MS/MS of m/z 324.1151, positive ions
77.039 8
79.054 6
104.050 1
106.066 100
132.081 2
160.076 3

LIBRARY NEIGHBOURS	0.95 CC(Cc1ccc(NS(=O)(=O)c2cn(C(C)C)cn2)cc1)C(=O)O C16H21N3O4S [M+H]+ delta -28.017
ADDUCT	[M+H]+
FORMULA	C18H14FN3O2
FRAGMENTS	106.066 C7H8N+, 79.054 C6H7+, 77.039 C6H5+
SMILES	N#Cc1ccc(F)c(NC(=O)C2CC(=O)N(c3ccccc3)C2)c1
NAME	N-(5-cyano-2-fluorophenyl)-5-oxo-1-phenylpyrrolidine-3-carboxamide
INSTRUMENT	Bruker timsTOF Pro 2
COLLISION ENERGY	40 eV
CCS	182.5
